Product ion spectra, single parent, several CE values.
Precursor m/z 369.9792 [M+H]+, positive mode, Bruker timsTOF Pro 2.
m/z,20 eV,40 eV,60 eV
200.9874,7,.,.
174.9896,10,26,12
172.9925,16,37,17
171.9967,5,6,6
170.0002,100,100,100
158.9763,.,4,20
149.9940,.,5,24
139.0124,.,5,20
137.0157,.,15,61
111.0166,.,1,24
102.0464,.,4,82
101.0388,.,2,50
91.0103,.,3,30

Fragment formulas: 172.9925 C8H7Cl2+; 170.0002 C3H3F3N3S+; 158.9763 C7H5Cl2+; 137.0157 C8H6Cl+; 101.0388 C8H5+. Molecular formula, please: C12H8Cl2F3N3OS. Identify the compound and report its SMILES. O=C(CCc1cccc(Cl)c1Cl)Nc1nnc(C(F)(F)F)s1.
